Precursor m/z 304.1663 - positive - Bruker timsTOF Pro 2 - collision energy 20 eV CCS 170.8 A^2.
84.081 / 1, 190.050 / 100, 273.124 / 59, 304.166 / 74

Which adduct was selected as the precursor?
[M+H]+
Formula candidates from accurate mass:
C16H21N3O3 (+2.4 ppm), C14H26NO4P (-3.0 ppm), C14H18FN7 (-5.8 ppm), C16H21F4N (-6.6 ppm), C9H18FN9O2 (+7.5 ppm); 20 CHNOPSFCl formulas within 10 ppm
What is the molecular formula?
C16H21N3O3
For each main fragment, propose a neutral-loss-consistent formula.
273.124 C15H17N2O3+; 190.050 C10H8NO3+
NEUTRAL_LOSSES:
CH5N (methylamine) to 273.124
RDBE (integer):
8
Deduced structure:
CNC1CCCN(C(=O)c2cccc3c2OC(C)C(=O)N3)C1
What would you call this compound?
2-methyl-8-[3-(methylamino)piperidine-1-carbonyl]-3,4-dihydro-2H-1,4-benzoxazin-3-one
